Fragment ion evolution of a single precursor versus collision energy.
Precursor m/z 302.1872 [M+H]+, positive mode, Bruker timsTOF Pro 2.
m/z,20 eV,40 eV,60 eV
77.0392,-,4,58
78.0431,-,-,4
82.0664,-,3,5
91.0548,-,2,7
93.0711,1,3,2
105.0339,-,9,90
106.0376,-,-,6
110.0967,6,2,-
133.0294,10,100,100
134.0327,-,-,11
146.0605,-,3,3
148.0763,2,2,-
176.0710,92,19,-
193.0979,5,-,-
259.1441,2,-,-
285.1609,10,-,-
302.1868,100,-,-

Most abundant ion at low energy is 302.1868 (C17H24N3O2+); at high energy it is 133.0294 (C8H5O2+).
Molecular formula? C17H23N3O2. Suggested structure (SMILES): NC1CC(NC(=O)c2cccc3c2OCCNC3)C12CCC2.
